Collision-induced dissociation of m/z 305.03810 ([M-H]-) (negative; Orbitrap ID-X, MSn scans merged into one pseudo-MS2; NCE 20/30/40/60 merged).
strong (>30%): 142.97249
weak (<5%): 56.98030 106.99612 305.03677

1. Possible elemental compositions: C12H11ClN6S (-0.2 ppm), C10H7FN8OS (+2.0 ppm), C11H12ClF5O2 (+2.5 ppm); 43 CHNOPSFCl formulas within 5 ppm
2. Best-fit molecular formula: C12H11ClN6S
3. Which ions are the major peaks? 142.97249 C6H4ClS-
4. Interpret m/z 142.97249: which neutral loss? C6H6N6
5. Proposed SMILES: Clc1ccc(SCCNc2ccc3nnnn3n2)cc1
